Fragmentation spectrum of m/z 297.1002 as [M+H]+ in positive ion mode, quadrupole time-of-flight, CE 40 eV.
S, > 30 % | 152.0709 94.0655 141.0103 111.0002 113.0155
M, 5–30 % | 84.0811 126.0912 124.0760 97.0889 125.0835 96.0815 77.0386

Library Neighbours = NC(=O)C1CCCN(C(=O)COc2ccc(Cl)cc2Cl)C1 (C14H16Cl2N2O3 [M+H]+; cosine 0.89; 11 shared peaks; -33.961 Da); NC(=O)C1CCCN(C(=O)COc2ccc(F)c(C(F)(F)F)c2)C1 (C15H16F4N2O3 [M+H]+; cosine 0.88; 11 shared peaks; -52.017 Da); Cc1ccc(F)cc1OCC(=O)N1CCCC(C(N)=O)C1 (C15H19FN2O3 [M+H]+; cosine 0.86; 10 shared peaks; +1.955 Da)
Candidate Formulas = C14H17ClN2O3 (+0.5 ppm), C13H9FN8 (-1.7 ppm), C13H14F2N4S (+7.4 ppm), C14H17ClF4 (-8.7 ppm); 39 CHNOPSFCl formulas within 10 ppm
Formula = C14H17ClN2O3
Precursor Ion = C14H18ClN2O3+
Fragments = 152.0709 C8H10NO2+, 141.0103 C7H6ClO+, 126.0912 C7H12NO+, 124.0760 C7H10NO+, 113.0155 C6H6Cl+, 111.0002 C6H4Cl+, 94.0655 C6H8N+, 84.0811 C5H10N+
Diagnostic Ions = 84.0811 = tetrahydropyridinium (piperidine type); 77.0386 = phenyl
Smiles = O=C(COc1ccc(Cl)cc1)N1CCCC(C(N)=O)C1
Name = 1-[2-(4-chlorophenoxy)acetyl]piperidine-3-carboxamide
